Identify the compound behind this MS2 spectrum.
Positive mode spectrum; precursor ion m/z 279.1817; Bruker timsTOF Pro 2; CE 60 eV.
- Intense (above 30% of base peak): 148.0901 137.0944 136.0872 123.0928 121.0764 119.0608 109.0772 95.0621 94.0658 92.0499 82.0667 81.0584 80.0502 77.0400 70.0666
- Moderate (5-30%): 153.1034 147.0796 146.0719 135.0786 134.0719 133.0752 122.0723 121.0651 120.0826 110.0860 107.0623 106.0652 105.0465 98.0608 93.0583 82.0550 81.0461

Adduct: [M+H]+
Neutral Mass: 278.1743
Precursor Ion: C14H23N4O2+
Fragments: 123.0928 C7H11N2+; 119.0608 C7H7N2+; 109.0772 C6H9N2+; 95.0621 C5H7N2+; 94.0658 C6H8N+; 92.0499 C6H6N+; 80.0502 C5H6N+; 70.0666 C4H8N+
Formula: C14H22N4O2
Rdbe: 6
Groups: amide, secondary amine, morpholine, pyrazole
Smiles: Cn1cc(C2(C)CN(C(=O)CNC3CC3)CCO2)cn1
Name: 2-(cyclopropylamino)-1-[2-methyl-2-(1-methyl-1H-pyrazol-4-yl)morpholin-4-yl]ethan-1-one
